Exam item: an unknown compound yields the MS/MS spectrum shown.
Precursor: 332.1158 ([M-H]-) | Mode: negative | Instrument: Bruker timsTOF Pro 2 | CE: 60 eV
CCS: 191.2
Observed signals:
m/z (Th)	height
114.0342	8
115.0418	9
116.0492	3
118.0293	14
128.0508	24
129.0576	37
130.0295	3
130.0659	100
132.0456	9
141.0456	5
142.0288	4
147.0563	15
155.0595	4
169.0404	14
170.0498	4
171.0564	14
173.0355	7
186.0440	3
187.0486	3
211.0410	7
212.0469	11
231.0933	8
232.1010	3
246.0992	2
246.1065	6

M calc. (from [M-H]-): 332.1158 + 1.0073 = 333.1231 Da
10 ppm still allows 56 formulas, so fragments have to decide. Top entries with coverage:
C9H17FN9O2P +1.2 ppm, 99%
C18H15N5O2 +1.5 ppm, 100%
C15H16FN5O3 -1.9 ppm, 100%
C16H20N3O3P -3.5 ppm, 100%
C17H20ClN3O2 -4.0 ppm, 100%
Candidate C18H15N5O2 preferred (+1.5 ppm, RDBE 14); candidates such as C15H16FN5O3 achieve the same coverage only with more heteroatom kinds.
Working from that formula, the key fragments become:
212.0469 C11H6N3O2-, loss of C7H8N2
171.0564 C10H7N2O-, loss of C8H7N3O
169.0404 C10H5N2O-, loss of C8H9N3O
147.0563 C8H7N2O-, loss of C10H7N3O
118.0293 C7H4NO-, loss of C11H10N4O
These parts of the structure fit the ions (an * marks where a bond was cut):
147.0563 *Nc1ccc2c(c1)C(=O)NC2
Result: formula C18H15N5O2, SMILES Cc1cccc(-n2cc(C(=O)Nc3ccc4c(c3)C(=O)NC4)nn2)c1
